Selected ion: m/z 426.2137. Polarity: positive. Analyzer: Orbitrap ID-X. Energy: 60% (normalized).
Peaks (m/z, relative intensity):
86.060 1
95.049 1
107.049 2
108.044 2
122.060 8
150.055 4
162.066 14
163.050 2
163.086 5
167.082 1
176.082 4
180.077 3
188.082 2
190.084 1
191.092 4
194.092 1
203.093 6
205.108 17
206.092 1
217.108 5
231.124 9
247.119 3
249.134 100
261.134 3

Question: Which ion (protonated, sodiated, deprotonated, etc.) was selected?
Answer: [M+H]+
Question: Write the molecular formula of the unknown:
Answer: C22H27N5O4
Question: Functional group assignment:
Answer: amide; benzene ring; morpholine; pyrimidine
Question: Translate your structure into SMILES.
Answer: CCOc1ccc(NC(=O)Cn2c(N3CCOCC3)nc3cc(C)n(C)c3c2=O)cc1
Question: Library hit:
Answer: 2-[5,6-DIMETHYL-2-(MORPHOLIN-4-YL)-4-OXO-3H,4H,5H-PYRROLO[3,2-D]PYRIMIDIN-3-YL]-N-(4-ETHOXYPHENYL)ACETAMIDE
